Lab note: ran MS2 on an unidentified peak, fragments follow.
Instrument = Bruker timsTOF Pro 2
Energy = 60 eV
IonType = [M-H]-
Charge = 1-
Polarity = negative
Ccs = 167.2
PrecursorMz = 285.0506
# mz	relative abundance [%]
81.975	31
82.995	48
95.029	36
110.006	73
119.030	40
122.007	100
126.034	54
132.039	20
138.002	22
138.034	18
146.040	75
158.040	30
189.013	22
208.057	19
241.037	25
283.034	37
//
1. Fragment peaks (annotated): 189.013 C9H5N2OS-, 119.030 C8H4F-
2. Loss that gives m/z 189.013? C6H5F
3. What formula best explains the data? C15H11FN2OS
4. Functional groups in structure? benzene ring; thiophene; pyrimidine; aryl fluoride
5. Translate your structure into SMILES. Cc1csc2[nH]c(C=Cc3cccc(F)c3)nc(=O)c12
